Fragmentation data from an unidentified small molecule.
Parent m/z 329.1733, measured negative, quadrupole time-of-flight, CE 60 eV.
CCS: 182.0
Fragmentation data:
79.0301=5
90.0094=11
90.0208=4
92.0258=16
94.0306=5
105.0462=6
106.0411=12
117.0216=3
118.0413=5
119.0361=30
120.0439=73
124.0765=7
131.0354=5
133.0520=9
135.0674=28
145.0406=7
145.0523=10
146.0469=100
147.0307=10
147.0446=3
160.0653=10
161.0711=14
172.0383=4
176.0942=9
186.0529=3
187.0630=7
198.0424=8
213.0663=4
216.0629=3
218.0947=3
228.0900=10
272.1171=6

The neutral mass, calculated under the [M-H]- assumption, is 329.1733 + 1.0073 = 330.1806 Da.
Of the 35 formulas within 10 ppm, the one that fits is C16H22N6O2 (+0.5 ppm, RDBE 9).
Sub-formulas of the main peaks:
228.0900 C11H10N5O-, loss of C5H11NO
160.0653 C7H6N5-, loss of C9H15NO2
120.0439 C7H6NO-, loss of C9H15N5O
106.0411 C5H4N3-, loss of C11H17N3O2
92.0258 C4H2N3-, loss of C12H19N3O2
Substructures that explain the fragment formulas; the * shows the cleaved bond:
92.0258 *Nc1cn(C)nc1*
Note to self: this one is n1(C)cc(-c2nn(C)cc2NC(=O)C2CC(=O)NC(CC)C2)cn1, C16H22N6O2.
